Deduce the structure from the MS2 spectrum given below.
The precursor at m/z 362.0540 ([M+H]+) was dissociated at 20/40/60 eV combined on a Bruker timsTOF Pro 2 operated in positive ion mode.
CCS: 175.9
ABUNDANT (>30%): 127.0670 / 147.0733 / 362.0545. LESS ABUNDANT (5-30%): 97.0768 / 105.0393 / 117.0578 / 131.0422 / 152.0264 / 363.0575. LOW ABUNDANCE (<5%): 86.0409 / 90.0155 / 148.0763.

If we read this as [M+H]+, the neutral should be 362.0540 - 1.0073 = 361.0467 Da.
Accurate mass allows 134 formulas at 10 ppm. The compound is C14H14ClF2N3O2S (+1.1 ppm, 8 rings plus double bonds).
Breaking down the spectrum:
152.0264 C8H7ClN+, loss of C6H8F2N2O2S
147.0733 C6H9F2N2+, loss of C8H6ClNO2S
131.0422 C5H5F2N2+, loss of C9H10ClNO2S
127.0670 C6H8FN2+, loss of C8H7ClFNO2S
117.0578 C8H7N+, loss of C6H8ClF2N2O2S
97.0768 C5H9N2+, loss of C9H6ClF2NO2S
Rough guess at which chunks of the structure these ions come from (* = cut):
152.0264 *N1Cc2cccc(Cl)c2C1
147.0733 *c1c(C(F)F)c(C)nn1C
117.0578 *c1cccc2c1CN(*)C2
97.0768 *c1c(C)nn(C)c1*
Name: 4-chloro-2-{[4-(difluoromethyl)-1,3-dimethyl-1H-pyrazol-5-yl]sulfonyl}-2,3-dihydro-1H-isoindole; Formula: C14H14ClF2N3O2S; SMILES: Cc1nn(C)c(S(=O)(=O)N2Cc3cccc(Cl)c3C2)c1C(F)F
